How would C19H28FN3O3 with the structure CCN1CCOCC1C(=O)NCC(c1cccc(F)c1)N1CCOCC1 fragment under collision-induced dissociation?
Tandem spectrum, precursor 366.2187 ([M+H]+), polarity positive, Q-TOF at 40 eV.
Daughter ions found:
166.0674 36
138.0721 82
114.0918 999
84.0816 55
